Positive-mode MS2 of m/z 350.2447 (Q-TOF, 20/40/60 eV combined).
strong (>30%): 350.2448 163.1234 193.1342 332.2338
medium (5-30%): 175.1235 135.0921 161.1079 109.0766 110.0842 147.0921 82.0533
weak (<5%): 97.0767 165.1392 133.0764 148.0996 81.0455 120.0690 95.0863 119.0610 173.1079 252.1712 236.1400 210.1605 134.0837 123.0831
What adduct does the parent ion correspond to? [M+H]+
Neutral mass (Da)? 349.2365
Parent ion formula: C19H32N3O3+
Which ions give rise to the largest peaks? 332.2338 C19H30N3O2+, 193.1342 C11H17N2O+, 175.1235 C11H15N2+, 163.1234 C10H15N2+, 135.0921 C8H11N2+
Give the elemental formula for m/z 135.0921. C8H11N2+
Which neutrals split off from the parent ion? H2O (water) to 332.2338
What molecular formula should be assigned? C19H31N3O3
Calculate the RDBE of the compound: 6
Groups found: amide, alcohol, imidazole
Write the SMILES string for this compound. CCn1ccnc1C(NC(=O)CC1(O)CCCCC1)C1CCOCC1
